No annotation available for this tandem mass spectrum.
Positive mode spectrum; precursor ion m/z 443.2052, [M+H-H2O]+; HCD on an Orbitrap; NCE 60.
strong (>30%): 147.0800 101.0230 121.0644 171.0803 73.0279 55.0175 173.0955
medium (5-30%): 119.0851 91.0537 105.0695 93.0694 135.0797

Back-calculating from [M+H-H2O]+, 443.2052 + 17.0033 yields a neutral mass of 460.2085 Da.
A 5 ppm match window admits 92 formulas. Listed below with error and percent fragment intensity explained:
C26H33FO4S +0.3 ppm, 100%
C19H33N4O7P -0.4 ppm, 100%
C18H29FN6O7 +0.7 ppm, 100%
C25H32O8 -2.7 ppm, 100%
Parsimony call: C25H32O8 (-2.7 ppm, RDBE 10) beats C26H33FO4S, which covers the fragments equally but needs more heteroatom kinds.
Here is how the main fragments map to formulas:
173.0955 C12H13O+, loss of C13H18O6
171.0803 C12H11O+, loss of C13H20O6
147.0800 C10H11O+, loss of C15H20O6
121.0644 C8H9O+, loss of C17H22O6
119.0851 C9H11+, loss of C16H20O7
101.0230 C4H5O3+, loss of C21H26O4
91.0537 C7H7+, loss of C18H24O7
73.0279 C3H5O2+, loss of C22H26O5
55.0175 C3H3O+, loss of C22H28O6
Conclusion: Prednisolone hemisuccinate, C25H32O8, CC12C=CC(=O)C=C1CCC1C2C(O)CC2(C)C1CCC2(O)C(=O)COC(=O)CCC(=O)O.
